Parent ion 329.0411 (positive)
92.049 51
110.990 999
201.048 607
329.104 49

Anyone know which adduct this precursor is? [M+H]+. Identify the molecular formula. C16H12N2O2S2. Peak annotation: 201.048 C11H9N2S+, 110.990 C5H3OS+, 92.049 C6H6N+. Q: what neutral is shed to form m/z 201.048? C5H4O2S. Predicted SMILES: O=C(Nc1ccccc1NC(=O)c1cccs1)c1cccs1. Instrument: Orbitrap ID-X. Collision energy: stepped or merged NCE 20/60.
